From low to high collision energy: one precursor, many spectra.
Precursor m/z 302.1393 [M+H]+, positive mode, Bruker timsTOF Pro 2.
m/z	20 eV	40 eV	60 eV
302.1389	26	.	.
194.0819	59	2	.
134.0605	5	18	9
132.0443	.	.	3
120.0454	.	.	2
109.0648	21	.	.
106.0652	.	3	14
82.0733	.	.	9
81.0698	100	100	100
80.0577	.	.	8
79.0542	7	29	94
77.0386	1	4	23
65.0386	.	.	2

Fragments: 194.0819 C10H12NO3+; 134.0605 C8H8NO+; 109.0648 C7H9O+; 106.0652 C7H8N+; 81.0698 C6H9+; 79.0542 C6H7+; 77.0386 C6H5+
Formula: C17H19NO4
Smiles: COC(=O)C1CN(C(=O)C2CC=CCC2)c2ccccc2O1
